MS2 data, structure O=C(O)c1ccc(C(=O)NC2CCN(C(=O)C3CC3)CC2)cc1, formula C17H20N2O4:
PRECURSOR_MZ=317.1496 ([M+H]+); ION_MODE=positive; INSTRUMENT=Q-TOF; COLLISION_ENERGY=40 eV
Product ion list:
69.0355 23 [C4H5O+]
82.0665 20 [C5H8N+]
84.0819 428 [C5H10N+]
93.0342 21 [C6H5O+]
121.0293 145 [C7H5O2+]
149.0247 999 [C8H5O3+]
166.0509 61 [C8H8NO3+]
232.0984 78 [C13H14NO3+]
249.1233 146 [C13H17N2O3+]
CCS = 180.4
